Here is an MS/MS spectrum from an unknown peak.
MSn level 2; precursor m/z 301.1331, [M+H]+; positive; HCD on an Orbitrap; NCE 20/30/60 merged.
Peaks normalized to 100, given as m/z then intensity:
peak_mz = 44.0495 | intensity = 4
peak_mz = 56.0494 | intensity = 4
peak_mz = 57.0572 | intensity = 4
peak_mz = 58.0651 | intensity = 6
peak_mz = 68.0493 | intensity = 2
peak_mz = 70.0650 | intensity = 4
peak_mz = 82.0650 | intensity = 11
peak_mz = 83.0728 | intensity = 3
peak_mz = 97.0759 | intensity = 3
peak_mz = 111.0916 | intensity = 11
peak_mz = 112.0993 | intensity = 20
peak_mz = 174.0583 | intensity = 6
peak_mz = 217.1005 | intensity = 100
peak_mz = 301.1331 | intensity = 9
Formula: C12H20N4O3S
Name: 1-(cyclopropanesulfonyl)-4-[(5-methyl-1,2,4-oxadiazol-3-yl)methyl]-1,4-diazepane
Smiles: Cc1nc(CN2CCCN(S(=O)(=O)C3CC3)CC2)no1
